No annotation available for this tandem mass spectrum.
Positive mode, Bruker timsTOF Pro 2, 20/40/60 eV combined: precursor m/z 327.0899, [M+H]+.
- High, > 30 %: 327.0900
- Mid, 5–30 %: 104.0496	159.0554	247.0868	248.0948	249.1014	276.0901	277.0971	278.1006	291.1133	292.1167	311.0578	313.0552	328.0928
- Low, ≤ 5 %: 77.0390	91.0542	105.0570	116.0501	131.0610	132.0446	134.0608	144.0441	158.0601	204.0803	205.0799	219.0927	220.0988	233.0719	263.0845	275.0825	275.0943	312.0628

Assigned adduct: [M+H]+. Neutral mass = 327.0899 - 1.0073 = 326.0826 Da.
10 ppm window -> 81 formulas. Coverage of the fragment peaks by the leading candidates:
C9H17ClFN6O2P +0.9 ppm, 75%
C18H15ClN2O2 +1.3 ppm, 78%
C14H16FN2O4P -1.7 ppm, 73%
C8H13ClF2N8O2 +2.5 ppm, 79%
Rather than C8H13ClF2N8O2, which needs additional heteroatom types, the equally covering C18H15ClN2O2 is selected (+1.3 ppm, RDBE 12).
Annotated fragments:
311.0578 C17H12ClN2O2+, loss of CH4
291.1133 C18H15N2O2+, loss of hydrogen chloride (ClH)
277.0971 C17H13N2O2+, loss of CH3Cl
276.0901 C17H12N2O2+, loss of CH4Cl
248.0948 C16H12N2O+, loss of C2H4ClO
247.0868 C16H11N2O+, loss of C2H5ClO
159.0554 C9H7N2O+, loss of C9H9ClO
Hence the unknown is COc1ccc(C=C(Cl)c2nc3c(C)cccc3c(=O)[nH]2)cc1, corresponding to C18H15ClN2O2.
